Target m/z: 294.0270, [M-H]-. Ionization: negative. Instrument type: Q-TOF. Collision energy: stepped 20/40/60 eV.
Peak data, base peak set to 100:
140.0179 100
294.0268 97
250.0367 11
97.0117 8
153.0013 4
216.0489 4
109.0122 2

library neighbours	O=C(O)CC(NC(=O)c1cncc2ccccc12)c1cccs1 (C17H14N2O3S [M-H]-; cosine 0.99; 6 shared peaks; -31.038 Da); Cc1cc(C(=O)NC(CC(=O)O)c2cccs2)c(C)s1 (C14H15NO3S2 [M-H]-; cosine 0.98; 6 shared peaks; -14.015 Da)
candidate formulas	C6H15Cl2N3O6 (+1.6 ppm), C13H13NO3S2 (+2.0 ppm), C8H8F3N5O2S (-2.7 ppm), C10H11F2NO5S (+5.7 ppm); 49 CHNOPSFCl formulas within 10 ppm
formula	C13H13NO3S2
fragments	250.0367 C12H12NOS2-, 153.0013 C7H5O2S-, 140.0179 C6H6NOS-, 97.0117 C5H5S-
smiles	C(=O)(O)CC(NC(=O)c1cscc1C)c1cccs1
